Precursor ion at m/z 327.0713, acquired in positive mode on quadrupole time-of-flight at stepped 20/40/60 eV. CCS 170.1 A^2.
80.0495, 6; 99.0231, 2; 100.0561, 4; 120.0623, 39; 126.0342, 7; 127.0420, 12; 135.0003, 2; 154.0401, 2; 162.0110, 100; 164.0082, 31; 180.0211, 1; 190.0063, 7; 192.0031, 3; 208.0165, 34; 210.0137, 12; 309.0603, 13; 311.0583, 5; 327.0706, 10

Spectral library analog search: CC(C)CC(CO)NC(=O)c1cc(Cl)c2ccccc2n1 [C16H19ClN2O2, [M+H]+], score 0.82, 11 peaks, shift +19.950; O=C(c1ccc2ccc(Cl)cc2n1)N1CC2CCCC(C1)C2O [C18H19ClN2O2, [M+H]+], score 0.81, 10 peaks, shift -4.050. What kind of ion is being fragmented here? [M+H]+. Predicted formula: C15H13ClF2N2O2. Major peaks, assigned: 309.0603 C15H12ClF2N2O+; 162.0110 C9H5ClN+; 120.0623 C5H8F2N+. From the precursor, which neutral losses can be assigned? H2O (water) to 309.0603. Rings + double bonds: 9. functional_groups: amide; alcohol; benzene ring; pyridine; pyrrolidine; aryl chloride. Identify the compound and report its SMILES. O=C(c1ccc2ccc(Cl)cc2n1)N1CC(F)(F)CC1CO.
